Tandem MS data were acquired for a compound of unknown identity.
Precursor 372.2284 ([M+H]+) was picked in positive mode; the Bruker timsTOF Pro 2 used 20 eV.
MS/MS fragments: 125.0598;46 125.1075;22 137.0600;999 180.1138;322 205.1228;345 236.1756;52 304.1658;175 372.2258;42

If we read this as [M+H]+, the neutral should be 372.2284 - 1.0073 = 371.2211 Da.
Accurate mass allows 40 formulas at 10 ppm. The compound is C21H29N3O3 (+0.6 ppm, 9 rings plus double bonds).
Breaking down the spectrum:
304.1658 C16H22N3O3+, loss of C5H8
205.1228 C13H17O2+, loss of C8H13N3O
180.1138 C9H14N3O+, loss of C12H16O2
137.0600 C8H9O2+, loss of C13H21N3O
125.0598 C7H9O2+, loss of C14H21N3O
Substructures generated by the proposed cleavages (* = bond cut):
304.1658 *Oc1ccc(CNC(=O)NC2CCCCC2C#N)cc1OC
205.1228 *Cc1ccc(OC2CCCC2)c(OC)c1
180.1138 *CNC(=O)NC1CCCCC1C#N
137.0600 *Cc1ccc(O*)c(OC)c1
The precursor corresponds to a C21H29N3O3 species with structure COc1cc(CNC(=O)NC2CCCCC2C#N)ccc1OC1CCCC1.
